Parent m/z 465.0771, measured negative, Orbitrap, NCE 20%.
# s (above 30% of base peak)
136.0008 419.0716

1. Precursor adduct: [M+HCOO]-
2. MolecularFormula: C17H19F3N2O3S2
3. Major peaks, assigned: 419.0716 C17H18F3N2O3S2-
4. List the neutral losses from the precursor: CH2O2 (formic acid from the adduct) to 419.0716
5. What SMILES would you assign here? Cc1sc(-c2cc(C(F)(F)F)on2)cc1S(=O)(=O)NCCC1=CCCCC1
6. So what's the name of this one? N-[2-(CYCLOHEX-1-EN-1-YL)ETHYL]-2-METHYL-5-[5-(TRIFLUOROMETHYL)-1,2-OXAZOL-3-YL]THIOPHENE-3-SULFONAMIDE
